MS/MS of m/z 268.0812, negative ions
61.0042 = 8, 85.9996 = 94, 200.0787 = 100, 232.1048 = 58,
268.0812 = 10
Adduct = [M+Cl]-
Neutral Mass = 233.1124
Candidate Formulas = C7H15N5O4 (-2.6 ppm), C8H16FN5S (+3.2 ppm)
Formula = C7H15N5O4
Fragments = 232.1048 C7H14N5O4-, 200.0787 C6H10N5O3-, 85.9996 CN3O2-
Neutral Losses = ClH (hydrogen chloride) to 232.1048
Smiles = COC(=O)C(N)CCCN=C(N)N[N+](=O)[O-]
Instrument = Orbitrap ID-X
Collision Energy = NCE 15%
